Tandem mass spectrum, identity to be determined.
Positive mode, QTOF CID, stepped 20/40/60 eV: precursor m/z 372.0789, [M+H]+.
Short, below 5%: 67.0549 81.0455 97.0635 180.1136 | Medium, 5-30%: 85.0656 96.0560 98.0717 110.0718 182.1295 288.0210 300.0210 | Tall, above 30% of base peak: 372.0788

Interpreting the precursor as [M+H]+ gives M = 372.0789 - 1.0073, i.e. 371.0716 Da.
Elemental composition C15H18ClN3O4S (+2.6 ppm, RDBE 8), picked from 142 formulas within 10 ppm.
Observed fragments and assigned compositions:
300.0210 C11H11ClN3O3S+, loss of C4H8O
288.0210 C10H11ClN3O3S+, loss of C5H8O
182.1295 C9H16N3O+, loss of C6H3ClO3S
180.1136 C9H14N3O+, loss of C6H5ClO3S
110.0718 C5H8N3+, loss of C10H11ClO4S
98.0717 C4H8N3+, loss of C11H11ClO4S
96.0560 C4H6N3+, loss of C11H13ClO4S
85.0656 C5H9O+, loss of C10H10ClN3O3S
81.0455 C4H5N2+, loss of C11H14ClNO4S
Candidate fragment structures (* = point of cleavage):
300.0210 *C(*)n1ncc(NS(=O)(=O)c2cccc(Cl)c2O)c1C
288.0210 *n1ncc(NS(=O)(=O)c2cccc(Cl)c2O)c1C
182.1295 *Nc1cnn(C2CCOCC2)c1C
180.1136 *Nc1cnn(C2CCOCC2)c1C
This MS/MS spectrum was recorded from Cc1c(NS(=O)(=O)c2cccc(Cl)c2O)cnn1C1CCOCC1, which has the formula C15H18ClN3O4S.
